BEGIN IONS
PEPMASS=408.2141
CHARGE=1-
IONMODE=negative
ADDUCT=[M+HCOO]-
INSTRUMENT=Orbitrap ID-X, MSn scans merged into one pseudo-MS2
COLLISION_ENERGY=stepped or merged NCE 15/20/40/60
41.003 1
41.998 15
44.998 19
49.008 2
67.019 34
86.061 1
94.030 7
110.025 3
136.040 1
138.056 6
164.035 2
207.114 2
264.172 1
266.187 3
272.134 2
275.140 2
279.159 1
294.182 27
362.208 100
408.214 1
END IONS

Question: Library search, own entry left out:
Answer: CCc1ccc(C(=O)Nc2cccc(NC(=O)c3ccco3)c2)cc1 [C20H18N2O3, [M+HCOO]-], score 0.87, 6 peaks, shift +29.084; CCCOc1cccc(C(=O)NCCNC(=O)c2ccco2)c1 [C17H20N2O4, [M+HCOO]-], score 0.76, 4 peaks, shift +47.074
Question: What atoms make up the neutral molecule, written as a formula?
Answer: C19H29N3O4
Question: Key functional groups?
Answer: amide; tertiary amine; morpholine; furan
Question: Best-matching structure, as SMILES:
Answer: C1COCCN1C1(CNC(=O)C(C)NC(=O)c2ccoc2)CCCCC1
